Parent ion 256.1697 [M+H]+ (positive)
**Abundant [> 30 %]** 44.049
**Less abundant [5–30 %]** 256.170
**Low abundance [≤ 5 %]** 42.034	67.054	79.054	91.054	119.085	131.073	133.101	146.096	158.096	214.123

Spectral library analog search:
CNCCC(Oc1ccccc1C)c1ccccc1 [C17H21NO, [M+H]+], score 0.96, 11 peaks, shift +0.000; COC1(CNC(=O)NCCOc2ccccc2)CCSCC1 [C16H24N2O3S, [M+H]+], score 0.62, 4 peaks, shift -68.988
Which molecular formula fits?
C17H21NO
Fragment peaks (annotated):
146.096 C10H12N+
Instrument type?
Orbitrap ID-X
Which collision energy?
merged NCE 20/45/60
